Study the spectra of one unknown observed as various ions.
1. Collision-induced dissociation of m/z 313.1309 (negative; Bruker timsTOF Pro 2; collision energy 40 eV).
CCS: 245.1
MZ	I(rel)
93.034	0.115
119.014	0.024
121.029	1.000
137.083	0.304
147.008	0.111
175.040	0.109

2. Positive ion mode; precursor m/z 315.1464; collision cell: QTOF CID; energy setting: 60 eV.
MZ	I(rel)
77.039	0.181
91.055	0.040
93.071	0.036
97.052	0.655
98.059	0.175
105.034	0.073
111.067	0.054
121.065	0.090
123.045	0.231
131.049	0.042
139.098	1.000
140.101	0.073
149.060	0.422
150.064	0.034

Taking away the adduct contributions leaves 314.1382 from 313.1309 as [M-H]-, 314.1391 from 315.1464 as [M+H]+.
formula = C16H18N4O3
fragments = from the [M+H]+ precursor, 149.060 C9H9O2+; 139.098 C6H11N4+; 123.045 C7H7O2+; 97.052 C3H5N4+; 77.039 C6H5+
smiles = O=C(Cc1ccc2c(c1)OCCO2)Nc1nnc2n1CCCC2
